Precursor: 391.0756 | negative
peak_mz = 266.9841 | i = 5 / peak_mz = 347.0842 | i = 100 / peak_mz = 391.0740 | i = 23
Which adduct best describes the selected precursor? [M-H]-
Formulas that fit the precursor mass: C21H16N2O4S (-0.5 ppm), C11H25N2O7PS2 (-3.1 ppm), C14H19ClFN4O4P (+3.1 ppm), C12H16F4N2O8 (-3.6 ppm), C10H19ClF2N6O4S (-4.2 ppm); 100 CHNOPSFCl formulas within 5 ppm
Give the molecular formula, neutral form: C21H16N2O4S
Any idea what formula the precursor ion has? C21H15N2O4S-
What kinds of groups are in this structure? carboxylic acid, benzene ring, furan, thiophene, pyrimidine
Elucidated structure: O=C(O)c1cccc(-c2ccc(-c3nc4sc5c(c4c(=O)[nH]3)CCCC5)o2)c1
Which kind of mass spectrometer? Orbitrap ID-X
CE: 30% (normalized)
